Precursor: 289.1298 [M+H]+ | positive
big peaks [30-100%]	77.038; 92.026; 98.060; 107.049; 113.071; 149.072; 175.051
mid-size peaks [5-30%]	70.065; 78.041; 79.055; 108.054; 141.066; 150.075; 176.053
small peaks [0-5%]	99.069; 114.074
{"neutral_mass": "288.1222", "formula": "C14H16N4O3", "precursor_ion": "C14H17N4O3+", "fragments": "149.072 C8H9N2O+, 113.071 C5H9N2O+, 107.049 C7H7O+, 98.060 C5H8NO+, 77.038 C6H5+", "diagnostic_ions": "77.038 = phenyl, 70.065 = pyrrolinium (proline/pyrrolidine immonium)", "smiles": "n1oc(NC2CCN(C)C2=O)nc1-c1cccc(OC)c1", "name": "3-{[3-(3-methoxyphenyl)-1,2,4-oxadiazol-5-yl]amino}-1-methylpyrrolidin-2-one", "instrument": "Bruker timsTOF Pro 2", "collision_energy": "40 eV", "ccs": "166.8"}
